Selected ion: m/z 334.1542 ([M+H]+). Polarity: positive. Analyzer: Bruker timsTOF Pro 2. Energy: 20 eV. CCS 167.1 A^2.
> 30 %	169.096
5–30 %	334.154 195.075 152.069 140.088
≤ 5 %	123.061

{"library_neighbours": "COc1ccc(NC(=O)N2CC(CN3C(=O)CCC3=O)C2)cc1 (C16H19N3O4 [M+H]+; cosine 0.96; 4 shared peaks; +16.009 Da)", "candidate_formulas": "C15H19F4N3O (+1.5 ppm), C12H21ClFN7O (-3.3 ppm), C16H15N9 (+5.6 ppm); 47 CHNOPSFCl formulas within 10 ppm", "formula": "C15H19F4N3O", "smiles": "O=C(NCCc1ccccc1F)NC1CCN(CC(F)(F)F)C1"}
